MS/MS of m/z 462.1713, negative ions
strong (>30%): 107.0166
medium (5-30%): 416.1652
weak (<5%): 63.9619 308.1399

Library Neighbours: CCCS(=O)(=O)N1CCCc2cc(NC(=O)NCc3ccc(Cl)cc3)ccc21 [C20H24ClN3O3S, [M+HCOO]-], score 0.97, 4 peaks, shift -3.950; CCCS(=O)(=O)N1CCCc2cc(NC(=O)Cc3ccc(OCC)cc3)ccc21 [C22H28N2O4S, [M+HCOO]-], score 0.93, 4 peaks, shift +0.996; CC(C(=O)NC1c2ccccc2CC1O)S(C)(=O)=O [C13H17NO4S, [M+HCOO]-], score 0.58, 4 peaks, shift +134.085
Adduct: [M+HCOO]-
Neutral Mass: 417.1722
Formula: C21H27N3O4S
Precursor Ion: C22H28N3O6S-
Neutral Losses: CH2O2 (formic acid from the adduct) to 416.1652
Smiles: CCCS(=O)(=O)N1CCCc2cc(NC(=O)Nc3ccccc3OCC)ccc21
Instrument: Orbitrap ID-X
Collision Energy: NCE 15
